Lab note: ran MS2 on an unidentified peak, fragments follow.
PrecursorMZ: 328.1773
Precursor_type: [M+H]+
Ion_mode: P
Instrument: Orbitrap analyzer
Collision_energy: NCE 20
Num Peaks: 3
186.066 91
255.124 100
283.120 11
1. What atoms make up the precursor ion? C17H22N5O2+
2. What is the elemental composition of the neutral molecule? C17H21N5O2
3. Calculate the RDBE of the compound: 10
4. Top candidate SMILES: C1CCN(C(=O)c2ccc(Cn3cncn3)cc2)C1C(=O)N(C)C
5. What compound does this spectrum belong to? N,N-dimethyl-1-{4-[(1H-1,2,4-triazol-1-yl)methyl]benzoyl}pyrrolidine-2-carboxamide
